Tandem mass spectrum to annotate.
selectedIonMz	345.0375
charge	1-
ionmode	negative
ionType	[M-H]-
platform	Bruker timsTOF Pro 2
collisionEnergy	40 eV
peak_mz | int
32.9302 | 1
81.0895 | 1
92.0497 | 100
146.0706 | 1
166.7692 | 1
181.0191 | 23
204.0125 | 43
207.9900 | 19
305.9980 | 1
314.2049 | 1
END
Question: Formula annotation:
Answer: C16H14N2O3S2
Question: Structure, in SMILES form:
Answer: O=C(CS(=O)Cc1csc(-c2ccco2)n1)Nc1ccccc1
